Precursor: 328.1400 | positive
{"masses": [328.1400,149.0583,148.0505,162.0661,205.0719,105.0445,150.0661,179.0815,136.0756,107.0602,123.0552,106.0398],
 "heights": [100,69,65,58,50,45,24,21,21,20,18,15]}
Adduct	[M+H]+
Formula	C16H17N5O3
Fragments	162.0661 C8H8N3O+, 149.0583 C7H7N3O+, 148.0505 C7H6N3O+
Smiles	n1ccncc1C1(C)NC(=O)N(Cc2noc3c2CCCC3)C1=O
Instrument	Orbitrap ID-X
Collision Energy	stepped or merged NCE 20/30/60
